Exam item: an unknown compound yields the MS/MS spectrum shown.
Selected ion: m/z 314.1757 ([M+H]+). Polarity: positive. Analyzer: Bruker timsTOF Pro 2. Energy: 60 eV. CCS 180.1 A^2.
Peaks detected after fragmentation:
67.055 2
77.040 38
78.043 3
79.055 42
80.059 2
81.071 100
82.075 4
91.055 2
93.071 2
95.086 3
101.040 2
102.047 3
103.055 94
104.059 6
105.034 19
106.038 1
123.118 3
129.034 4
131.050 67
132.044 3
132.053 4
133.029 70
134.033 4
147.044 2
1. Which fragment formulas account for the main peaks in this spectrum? 133.029 C8H5O2+; 131.050 C9H7O+; 129.034 C9H5O+; 105.034 C7H5O+; 103.055 C8H7+; 81.071 C6H9+; 79.055 C6H7+; 77.040 C6H5+
2. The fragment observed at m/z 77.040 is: C6H5+
3. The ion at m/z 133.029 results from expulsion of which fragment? C11H19NO
4. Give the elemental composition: C19H23NO3
5. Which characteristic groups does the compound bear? lactone; amide; benzene ring
6. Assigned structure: CC(NC(=O)CC1OC(=O)c2ccccc21)C1CC2CCC1C2
7. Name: N-(1-{bicyclo[2.2.1]heptan-2-yl}ethyl)-2-(3-oxo-1,3-dihydro-2-benzofuran-1-yl)acetamide
